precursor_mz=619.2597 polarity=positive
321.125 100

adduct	[2M+Na]+
neutral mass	298.1351
formula	C14H22N2O3S
instrument	Bruker timsTOF Pro 2
collision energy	20 eV
ccs	240.9
